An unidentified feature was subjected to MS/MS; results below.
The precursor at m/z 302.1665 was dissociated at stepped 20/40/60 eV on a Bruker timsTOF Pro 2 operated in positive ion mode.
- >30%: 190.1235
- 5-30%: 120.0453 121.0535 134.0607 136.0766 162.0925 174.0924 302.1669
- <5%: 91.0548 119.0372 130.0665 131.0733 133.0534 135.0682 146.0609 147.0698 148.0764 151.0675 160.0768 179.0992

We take [M+H]+, so the intact neutral weighs 302.1665 - 1.0073 = 301.1592 Da.
Only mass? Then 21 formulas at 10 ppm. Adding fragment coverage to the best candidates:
C17H20FN3O +0.6 ppm, 100%
C7H18F3N9O +1.9 ppm, 93%
C14H21F2N3O2 -3.2 ppm, 93%
C15H25FNO2P -4.9 ppm, 93%
C12H23N5O2S +6.6 ppm, 93%
The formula C17H20FN3O best accounts for the observed fragments, at +0.6 ppm and RDBE 9.
Fragment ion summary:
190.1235 C12H16NO+, loss of C5H5FN2
174.0924 C11H12NO+, loss of C6H9FN2
162.0925 C10H12NO+, loss of C7H9FN2
136.0766 C8H10NO+, loss of C9H11FN2
134.0607 C8H8NO+, loss of C9H13FN2
121.0535 C7H7NO+, loss of C10H14FN2
120.0453 C7H6NO+, loss of C10H15FN2
Give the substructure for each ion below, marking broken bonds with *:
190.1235 *C1CCN(c2ccccc2OC)CC1
174.0924 *Oc1ccccc1N1CCC(*)CC1
121.0535 *N(*)c1ccccc1OC
120.0453 *N(*)c1ccccc1OC
Structure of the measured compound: 3-fluoro-N-[1-(2-methoxyphenyl)piperidin-4-yl]pyridin-2-amine, C17H20FN3O, COc1ccccc1N1CCC(Nc2ncccc2F)CC1.
